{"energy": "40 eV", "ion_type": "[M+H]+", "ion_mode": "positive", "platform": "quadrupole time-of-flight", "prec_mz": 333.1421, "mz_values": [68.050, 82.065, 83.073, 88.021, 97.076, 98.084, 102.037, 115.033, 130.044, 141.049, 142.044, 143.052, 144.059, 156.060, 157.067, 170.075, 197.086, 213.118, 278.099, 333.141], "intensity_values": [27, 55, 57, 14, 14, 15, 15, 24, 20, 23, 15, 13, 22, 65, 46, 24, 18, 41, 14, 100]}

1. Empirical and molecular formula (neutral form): C13H24N4O2S2
2. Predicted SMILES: CCCCS(=O)(=O)N1CCCN(c2nc(CC)ns2)CC1
